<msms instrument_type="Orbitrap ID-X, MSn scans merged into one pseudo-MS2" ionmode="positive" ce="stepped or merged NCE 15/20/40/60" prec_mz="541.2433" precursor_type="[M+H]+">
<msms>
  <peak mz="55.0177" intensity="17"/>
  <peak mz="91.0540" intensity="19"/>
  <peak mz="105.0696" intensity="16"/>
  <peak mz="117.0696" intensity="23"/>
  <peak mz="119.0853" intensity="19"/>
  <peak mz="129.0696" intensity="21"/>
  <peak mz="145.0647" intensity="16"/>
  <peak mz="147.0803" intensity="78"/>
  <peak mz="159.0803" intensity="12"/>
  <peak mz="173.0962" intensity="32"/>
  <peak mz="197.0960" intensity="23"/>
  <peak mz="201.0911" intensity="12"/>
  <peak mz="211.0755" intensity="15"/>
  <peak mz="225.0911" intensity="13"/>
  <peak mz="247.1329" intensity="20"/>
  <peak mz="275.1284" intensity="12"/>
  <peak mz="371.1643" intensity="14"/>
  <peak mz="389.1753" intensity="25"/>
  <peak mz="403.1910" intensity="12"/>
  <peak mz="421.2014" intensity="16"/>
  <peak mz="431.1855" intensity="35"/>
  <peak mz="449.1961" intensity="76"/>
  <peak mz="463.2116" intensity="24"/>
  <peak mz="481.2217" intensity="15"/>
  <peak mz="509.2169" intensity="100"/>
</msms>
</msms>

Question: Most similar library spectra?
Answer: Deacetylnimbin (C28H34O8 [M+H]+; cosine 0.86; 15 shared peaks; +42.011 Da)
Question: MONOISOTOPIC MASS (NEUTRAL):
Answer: 540.2359
Question: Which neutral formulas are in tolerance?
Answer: C30H36O9 (+0.2 ppm), C24H35ClF2N8S (-0.3 ppm), C22H37F5O9 (+0.5 ppm), C27H36F3N2O4P (-0.8 ppm), C28H42Cl2N2O2S (+3.0 ppm); 201 CHNOPSFCl formulas within 5 ppm
Question: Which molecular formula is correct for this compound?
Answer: C30H36O9
Question: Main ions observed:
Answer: 509.2169 C29H33O8+; 449.1961 C27H29O6+; 431.1855 C27H27O5+; 173.0962 C12H13O+; 147.0803 C10H11O+
Question: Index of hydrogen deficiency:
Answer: 13
Question: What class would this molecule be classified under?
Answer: Lipids and lipid-like molecules > Prenol lipids > Triterpenoids
Question: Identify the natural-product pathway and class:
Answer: Terpenoids / Triterpenoids
Question: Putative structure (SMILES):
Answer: COC(=O)CC1C2(C)C3=C(C)C(c4ccoc4)CC3OC2C(OC(C)=O)C2C(C)(C(=O)OC)C=CC(=O)C21C
Question: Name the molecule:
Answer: Nimbin
Question: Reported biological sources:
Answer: Azadirachta indica
